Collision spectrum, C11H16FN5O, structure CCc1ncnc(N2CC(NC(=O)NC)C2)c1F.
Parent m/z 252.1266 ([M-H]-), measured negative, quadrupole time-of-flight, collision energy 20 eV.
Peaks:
m/z (Th) | 195.105 | 140.062 | 252.127 | 119.061 | 217.098 | 180.080 | 222.089 | 160.076
intensity | 999 | 449 | 171 | 134 | 63 | 55 | 48 | 21
ion | C9H12FN4- | C6H7FN3- | C11H15FN5O- | C7H7N2- | C10H11N5O- | - | - | -
CCS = 160.5
